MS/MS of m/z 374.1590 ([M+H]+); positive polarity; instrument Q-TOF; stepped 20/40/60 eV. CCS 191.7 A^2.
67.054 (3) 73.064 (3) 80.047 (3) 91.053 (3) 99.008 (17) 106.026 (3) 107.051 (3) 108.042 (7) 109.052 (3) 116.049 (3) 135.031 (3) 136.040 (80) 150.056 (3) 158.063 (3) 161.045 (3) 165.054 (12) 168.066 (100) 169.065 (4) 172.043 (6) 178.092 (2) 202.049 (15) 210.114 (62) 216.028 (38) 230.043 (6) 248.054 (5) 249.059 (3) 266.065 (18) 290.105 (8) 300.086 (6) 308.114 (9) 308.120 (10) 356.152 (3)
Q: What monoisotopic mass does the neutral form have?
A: 373.1525
Q: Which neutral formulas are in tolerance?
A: C10H21F2N7O6 (-1.1 ppm), C20H23NO6 (-2.2 ppm), C13H23ClF3N5O2 (+6.7 ppm); 78 CHNOPSFCl formulas within 10 ppm
Q: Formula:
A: C20H23NO6
Q: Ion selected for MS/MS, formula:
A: C20H24NO6+
Q: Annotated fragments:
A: 210.114 C11H16NO3+; 168.066 C8H10NO3+; 136.040 C7H6NO2+
Q: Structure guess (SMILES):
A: COC(=O)c1ccc(OC(C)C)c(NC(=O)C2C3C=CC(C3)C2C(=O)O)c1
